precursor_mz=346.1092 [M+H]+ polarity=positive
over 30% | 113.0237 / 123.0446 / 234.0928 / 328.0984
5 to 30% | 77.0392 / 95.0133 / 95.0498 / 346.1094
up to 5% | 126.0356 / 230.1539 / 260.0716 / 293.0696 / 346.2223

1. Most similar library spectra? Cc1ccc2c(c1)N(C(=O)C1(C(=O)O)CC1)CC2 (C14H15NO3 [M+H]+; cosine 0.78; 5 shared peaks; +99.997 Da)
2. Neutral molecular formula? C18H16FNO5
3. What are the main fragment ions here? 328.0984 C18H15FNO4+, 234.0928 C13H13FNO2+, 123.0446 C7H7O2+, 113.0237 C5H5O3+, 95.0133 C5H3O2+
4. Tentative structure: COc1ccccc1Oc1ccc(NC(=O)C2(C(=O)O)CC2)cc1F
5. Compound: 1-{[3-fluoro-4-(2-methoxyphenoxy)phenyl]carbamoyl}cyclopropane-1-carboxylic acid
6. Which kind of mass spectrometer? Bruker timsTOF Pro 2
7. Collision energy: 20 eV
8. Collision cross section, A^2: 185.7
